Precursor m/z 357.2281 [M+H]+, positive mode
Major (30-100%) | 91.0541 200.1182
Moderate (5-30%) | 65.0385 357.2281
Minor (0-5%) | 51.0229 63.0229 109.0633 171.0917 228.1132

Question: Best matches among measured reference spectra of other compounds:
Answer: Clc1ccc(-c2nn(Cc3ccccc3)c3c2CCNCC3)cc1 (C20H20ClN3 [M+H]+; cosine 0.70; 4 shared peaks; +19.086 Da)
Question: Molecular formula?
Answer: C20H28N4O2
Question: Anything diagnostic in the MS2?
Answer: 91.0541 = benzyl/tropylium
Question: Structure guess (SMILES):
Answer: CC(NC(=O)C(N)Cc1cn(Cc2ccccc2)cn1)C1CCOCC1
Question: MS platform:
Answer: Orbitrap ID-X, MSn scans merged into one pseudo-MS2
Question: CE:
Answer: stepped or merged NCE 20/30/40/60
